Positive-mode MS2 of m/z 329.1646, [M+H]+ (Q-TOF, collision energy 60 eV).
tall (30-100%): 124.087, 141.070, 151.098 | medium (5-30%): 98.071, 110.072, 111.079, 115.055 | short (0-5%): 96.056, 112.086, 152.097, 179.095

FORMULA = C14H24N4O3S
PRECURSOR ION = C14H25N4O3S+
FRAGMENTS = 151.098 C7H11N4+, 124.087 C6H10N3+, 98.071 C4H8N3+
SMILES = CCc1nnc2n1CCN(C(=O)CS(=O)(=O)CCC(C)C)C2
